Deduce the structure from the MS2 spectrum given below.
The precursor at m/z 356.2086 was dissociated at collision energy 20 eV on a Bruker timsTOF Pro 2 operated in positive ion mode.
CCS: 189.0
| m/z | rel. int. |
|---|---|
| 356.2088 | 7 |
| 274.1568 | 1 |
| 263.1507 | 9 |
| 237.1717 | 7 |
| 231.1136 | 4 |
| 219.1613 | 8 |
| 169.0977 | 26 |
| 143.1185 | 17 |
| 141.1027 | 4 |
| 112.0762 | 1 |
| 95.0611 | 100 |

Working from [M+H]+: M = 356.2086 - 1.0073 = 355.2013 Da.
34 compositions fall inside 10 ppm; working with C19H25N5O2 (+1.4 ppm; RDBE 10).
Taking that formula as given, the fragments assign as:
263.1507 C13H19N4O2+, loss of C6H7N
219.1613 C12H19N4+, loss of C7H7NO2
169.0977 C8H13N2O2+, loss of C11H13N3
143.1185 C7H15N2O+, loss of C12H11N3O
95.0611 C5H7N2+, loss of C14H19N3O2
Parts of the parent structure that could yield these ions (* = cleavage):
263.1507 *C(=O)N1CCCC(C(=O)N(C)Cc2cnn(C)c2)C1
169.0977 *C(=O)N1CCCC(C(=O)N(*)C)C1
143.1185 *N1CCCC(C(=O)N(*)C)C1
95.0611 *Cc1cnn(C)c1
The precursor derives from N3-methyl-N3-[(1-methyl-1H-pyrazol-4-yl)methyl]-N1-phenylpiperidine-1,3-dicarboxamide (C19H25N5O2), SMILES C1(C(=O)N(C)Cc2cnn(C)c2)CCCN(C(=O)Nc2ccccc2)C1.
